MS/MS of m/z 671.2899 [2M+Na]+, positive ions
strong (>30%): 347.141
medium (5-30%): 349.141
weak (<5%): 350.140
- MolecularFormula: C16H24N2O3S
- Formula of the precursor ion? C32H48N4NaO6S2+
- Which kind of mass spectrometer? Bruker timsTOF Pro 2
- Energy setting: 20 eV
- Collision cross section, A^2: 266.8
